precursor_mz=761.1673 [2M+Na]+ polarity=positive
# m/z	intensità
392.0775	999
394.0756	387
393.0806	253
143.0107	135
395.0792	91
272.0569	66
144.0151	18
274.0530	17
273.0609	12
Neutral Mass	369.0880
Formula	C19H16ClN3O3
Instrument	Bruker timsTOF Pro 2
Collision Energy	40 eV
Ccs	251.7
